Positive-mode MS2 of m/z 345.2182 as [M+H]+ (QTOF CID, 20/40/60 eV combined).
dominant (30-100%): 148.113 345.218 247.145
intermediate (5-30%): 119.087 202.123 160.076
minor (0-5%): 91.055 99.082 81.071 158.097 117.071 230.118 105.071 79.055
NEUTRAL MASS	344.2100
PRECURSOR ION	C20H29N2O3+
FRAGMENTS	247.145 C14H19N2O2+; 202.123 C13H16NO+; 160.076 C10H10NO+; 148.113 C10H14N+; 119.087 C9H11+
FORMULA	C20H28N2O3
RDBE	8
GROUPS	amide; lactam; benzene ring
SMILES	Cc1cc(C)c(N2CC(C(=O)NC3(C)CCOCC3)CC2=O)c(C)c1
